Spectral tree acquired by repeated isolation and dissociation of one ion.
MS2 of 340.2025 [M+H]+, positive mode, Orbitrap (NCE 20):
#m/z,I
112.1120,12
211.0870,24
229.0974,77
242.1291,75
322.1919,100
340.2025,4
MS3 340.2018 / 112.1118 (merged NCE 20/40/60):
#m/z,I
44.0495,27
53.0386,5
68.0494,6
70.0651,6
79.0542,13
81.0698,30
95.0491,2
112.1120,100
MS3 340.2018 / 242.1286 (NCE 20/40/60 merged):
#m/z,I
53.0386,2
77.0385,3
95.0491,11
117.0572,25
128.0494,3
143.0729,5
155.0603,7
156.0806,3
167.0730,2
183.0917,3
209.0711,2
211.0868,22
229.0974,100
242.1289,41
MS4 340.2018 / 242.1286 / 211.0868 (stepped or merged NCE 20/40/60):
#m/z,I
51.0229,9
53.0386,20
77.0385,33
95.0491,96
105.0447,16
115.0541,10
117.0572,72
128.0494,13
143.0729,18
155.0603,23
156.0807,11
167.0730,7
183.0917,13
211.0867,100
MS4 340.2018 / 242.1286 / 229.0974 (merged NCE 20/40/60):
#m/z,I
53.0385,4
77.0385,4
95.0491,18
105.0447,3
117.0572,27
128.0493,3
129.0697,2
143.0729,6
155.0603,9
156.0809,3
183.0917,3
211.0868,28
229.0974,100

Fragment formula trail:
C20H26N3O2+, minus C13H12N2O2 gives C7H14N+
C20H26N3O2+, minus C6H10O gives C14H16N3O+, minus CH5N gives C13H11N2O+
Neutral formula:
C20H25N3O2
Deduced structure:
CN(CC1(O)CCCC1)C(=O)c1nn(-c2ccccc2)c2c1CCC2
